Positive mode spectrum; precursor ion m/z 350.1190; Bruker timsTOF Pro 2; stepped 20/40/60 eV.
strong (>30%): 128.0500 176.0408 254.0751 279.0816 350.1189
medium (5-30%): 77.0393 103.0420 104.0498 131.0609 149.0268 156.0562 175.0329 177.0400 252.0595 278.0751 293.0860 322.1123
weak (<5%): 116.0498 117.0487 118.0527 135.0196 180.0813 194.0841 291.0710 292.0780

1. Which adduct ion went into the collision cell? [M+H]+
2. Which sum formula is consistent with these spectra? C17H15N7S
3. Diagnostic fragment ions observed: 77.0393 = phenyl
4. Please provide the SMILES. Cn1nnc(CSc2nnc(-c3ccccc3)n2-c2ccccc2)n1
5. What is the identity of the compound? 5-{[(4,5-diphenyl-4H-1,2,4-triazol-3-yl)sulfanyl]methyl}-2-methyl-2H-1,2,3,4-tetrazole
